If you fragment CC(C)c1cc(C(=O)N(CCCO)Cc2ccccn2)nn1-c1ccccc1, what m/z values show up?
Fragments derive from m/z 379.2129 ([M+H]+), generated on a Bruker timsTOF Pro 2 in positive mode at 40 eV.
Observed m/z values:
{(213.1029,100)|(121.0762,7)|(149.1077,6)|(361.2025,2)}
